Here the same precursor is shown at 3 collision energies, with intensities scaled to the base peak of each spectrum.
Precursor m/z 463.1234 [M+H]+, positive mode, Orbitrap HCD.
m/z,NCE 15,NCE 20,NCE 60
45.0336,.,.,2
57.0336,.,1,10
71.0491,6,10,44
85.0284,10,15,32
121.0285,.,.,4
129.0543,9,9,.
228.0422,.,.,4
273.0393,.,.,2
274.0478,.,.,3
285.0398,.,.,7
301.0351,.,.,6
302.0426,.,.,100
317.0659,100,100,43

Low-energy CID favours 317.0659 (C16H13O7+), whereas high-energy CID favours 302.0426 (C15H10O7+).
1. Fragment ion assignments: 317.0659 C16H13O7+, 302.0426 C15H10O7+, 85.0284 C4H5O2+, 71.0491 C4H7O+
2. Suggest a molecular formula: C22H22O11
3. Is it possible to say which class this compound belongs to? Phenylpropanoids and polyketides > Flavonoids > Flavonoid glycosides
4. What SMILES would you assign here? COc1cc(O)c2c(=O)c(OC3OC(C)C(O)C(O)C3O)c(-c3ccc(O)cc3)oc2c1O
